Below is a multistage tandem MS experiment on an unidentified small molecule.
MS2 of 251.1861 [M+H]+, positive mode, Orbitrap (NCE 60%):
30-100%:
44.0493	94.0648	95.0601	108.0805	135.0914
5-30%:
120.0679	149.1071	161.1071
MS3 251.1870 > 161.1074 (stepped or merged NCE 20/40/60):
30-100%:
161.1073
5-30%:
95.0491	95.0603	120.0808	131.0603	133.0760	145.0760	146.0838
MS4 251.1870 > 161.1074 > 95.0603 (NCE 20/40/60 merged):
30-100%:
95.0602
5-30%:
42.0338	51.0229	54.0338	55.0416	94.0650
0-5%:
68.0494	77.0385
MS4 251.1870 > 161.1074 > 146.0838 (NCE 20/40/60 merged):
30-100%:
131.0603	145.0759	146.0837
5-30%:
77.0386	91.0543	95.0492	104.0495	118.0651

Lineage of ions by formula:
C13H23N4O+ -(C3H10N2O)-> C10H13N2+ -(C5H6)-> C5H7N2+
C13H23N4O+ -(C3H10N2O)-> C10H13N2+ -(CH3)-> C9H10N2+
Q: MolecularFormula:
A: C13H22N4O
Q: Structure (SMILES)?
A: CC(=O)NCC1CCCN(C)C1c1cnn(C)c1
